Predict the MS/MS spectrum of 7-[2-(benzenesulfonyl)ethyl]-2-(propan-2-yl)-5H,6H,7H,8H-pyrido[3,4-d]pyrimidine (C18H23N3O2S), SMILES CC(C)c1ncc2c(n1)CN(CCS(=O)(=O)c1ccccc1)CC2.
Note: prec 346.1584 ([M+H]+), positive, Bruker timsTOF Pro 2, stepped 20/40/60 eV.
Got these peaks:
M/Z | 346.1599 | 177.1265 | 190.1345 | 176.1191 | 162.1046 | 204.1503 | 149.1061
I | 1.00 | 0.93 | 0.28 | 0.27 | 0.15 | 0.10 | 0.06
CCS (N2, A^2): 186.0
